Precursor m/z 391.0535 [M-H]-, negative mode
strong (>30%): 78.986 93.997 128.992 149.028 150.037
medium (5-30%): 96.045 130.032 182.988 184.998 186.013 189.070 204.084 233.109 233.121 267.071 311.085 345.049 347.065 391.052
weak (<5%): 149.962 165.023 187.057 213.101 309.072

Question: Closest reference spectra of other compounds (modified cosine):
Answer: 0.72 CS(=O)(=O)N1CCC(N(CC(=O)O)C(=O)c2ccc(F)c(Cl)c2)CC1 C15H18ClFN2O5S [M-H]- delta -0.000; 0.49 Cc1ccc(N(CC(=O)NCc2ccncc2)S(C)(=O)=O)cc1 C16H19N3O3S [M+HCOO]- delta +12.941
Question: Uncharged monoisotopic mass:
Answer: 392.0609
Question: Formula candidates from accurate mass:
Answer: C15H18ClFN2O5S (-0.3 ppm), C9H10F6N8OS (+1.3 ppm), C9H13F5N8S2 (-4.3 ppm); 217 CHNOPSFCl formulas within 10 ppm
Question: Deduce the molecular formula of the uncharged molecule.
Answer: C15H18ClFN2O5S
Question: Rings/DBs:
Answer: 7
Question: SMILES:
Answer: O=S(C)(=O)N1CCC(N(CC(=O)O)C(=O)c2ccc(F)cc2Cl)CC1
Question: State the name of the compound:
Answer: 2-[1-(2-chloro-4-fluorophenyl)-N-(1-methanesulfonylpiperidin-4-yl)formamido]acetic acid
Question: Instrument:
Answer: Bruker timsTOF Pro 2
Question: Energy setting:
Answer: 40 eV
Question: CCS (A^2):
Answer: 182.9
